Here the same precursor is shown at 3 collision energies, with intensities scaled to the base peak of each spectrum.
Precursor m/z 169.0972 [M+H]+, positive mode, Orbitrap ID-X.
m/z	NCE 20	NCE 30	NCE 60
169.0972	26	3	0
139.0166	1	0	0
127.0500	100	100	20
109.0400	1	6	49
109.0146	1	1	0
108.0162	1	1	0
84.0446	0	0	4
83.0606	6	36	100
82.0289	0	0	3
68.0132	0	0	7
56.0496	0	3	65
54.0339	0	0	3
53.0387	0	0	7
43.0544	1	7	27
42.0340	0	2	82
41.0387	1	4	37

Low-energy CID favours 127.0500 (C5H7N2O2+), whereas high-energy CID favours 83.0606 (C4H7N2+).
What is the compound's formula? C8H12N2O2
Deduced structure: Cc1c(C(=O)O)cnn1C(C)C
